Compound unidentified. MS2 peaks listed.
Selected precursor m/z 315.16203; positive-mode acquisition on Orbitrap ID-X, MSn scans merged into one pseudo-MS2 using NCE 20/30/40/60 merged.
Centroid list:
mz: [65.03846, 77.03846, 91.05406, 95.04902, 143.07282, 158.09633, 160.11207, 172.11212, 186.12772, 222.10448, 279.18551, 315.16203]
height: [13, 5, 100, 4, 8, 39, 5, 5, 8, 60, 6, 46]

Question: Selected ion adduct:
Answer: [M+H]+
Question: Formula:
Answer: C19H23ClN2
Question: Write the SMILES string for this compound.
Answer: ClC1(CNc2ccccc2)CCN(Cc2ccccc2)CC1
